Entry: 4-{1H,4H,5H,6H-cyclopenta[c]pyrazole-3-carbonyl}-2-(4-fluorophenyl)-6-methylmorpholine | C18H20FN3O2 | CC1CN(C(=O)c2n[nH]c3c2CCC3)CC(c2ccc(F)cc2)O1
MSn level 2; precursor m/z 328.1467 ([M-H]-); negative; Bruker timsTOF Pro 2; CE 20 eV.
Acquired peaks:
151.051 1.00 / 328.147 0.68 / 107.062 0.15 / 137.041 0.14 / 190.099 0.10 / 186.103 0.05 / 270.105 0.03 / 204.114 0.02
CCS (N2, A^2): 183.8
